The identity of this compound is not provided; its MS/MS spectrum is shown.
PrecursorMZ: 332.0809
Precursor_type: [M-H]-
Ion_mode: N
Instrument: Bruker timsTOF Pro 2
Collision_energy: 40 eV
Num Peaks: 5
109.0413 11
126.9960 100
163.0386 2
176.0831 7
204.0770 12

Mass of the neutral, [M-H]- basis: 332.0809 + 1.0073 = 333.0882 Da
Elemental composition C16H16ClN3O3 (+0.5 ppm, RDBE 10), picked from 74 formulas within 10 ppm.
Interpreting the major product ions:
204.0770 C10H10N3O2-, loss of C6H5ClO
176.0831 C9H10N3O-, loss of C7H5ClO2
126.9960 C6H4ClO-, loss of C10H11N3O2
109.0413 C5H5N2O-, loss of C11H10ClNO2
Product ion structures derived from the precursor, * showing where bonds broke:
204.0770 *C1CCN(C(=O)c2cc(C)nc(O)n2)C1
126.9960 *Oc1cccc(Cl)c1
109.0413 *c1cc(C)nc(O)n1
Hence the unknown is Cc1cc(C(=O)N2CCC(Oc3cccc(Cl)c3)C2)nc(O)n1, corresponding to C16H16ClN3O3.
